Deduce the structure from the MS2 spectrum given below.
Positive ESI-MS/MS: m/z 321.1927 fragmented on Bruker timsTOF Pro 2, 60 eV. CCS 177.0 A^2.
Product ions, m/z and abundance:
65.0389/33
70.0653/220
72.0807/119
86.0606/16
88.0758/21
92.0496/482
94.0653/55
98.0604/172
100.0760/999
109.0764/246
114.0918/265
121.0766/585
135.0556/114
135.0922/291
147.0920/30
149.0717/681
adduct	[M+H]+
neutral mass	320.1848
formula	C16H24N4O3
rdbe	7
groups	amide; tertiary amine; pyridine; morpholine
smiles	Cc1cccc(NC(=O)CN(C)C(C)C(=O)N2CCOCC2)n1
